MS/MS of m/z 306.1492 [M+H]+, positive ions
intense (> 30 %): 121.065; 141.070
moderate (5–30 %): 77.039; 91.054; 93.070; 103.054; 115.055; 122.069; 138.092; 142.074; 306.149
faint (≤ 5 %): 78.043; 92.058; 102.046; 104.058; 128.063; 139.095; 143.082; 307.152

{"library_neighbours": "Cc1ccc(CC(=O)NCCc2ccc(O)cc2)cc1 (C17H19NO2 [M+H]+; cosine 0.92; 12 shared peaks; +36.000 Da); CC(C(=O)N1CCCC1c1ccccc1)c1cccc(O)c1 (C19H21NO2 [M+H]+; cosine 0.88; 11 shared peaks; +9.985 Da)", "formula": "C20H19NO2", "rdbe": "12", "smiles": "O=C(Cc1cccc2ccccc12)NCCc1ccc(O)cc1", "instrument": "Bruker timsTOF Pro 2", "collision_energy": "20/40/60 eV combined", "ccs": "170.2"}
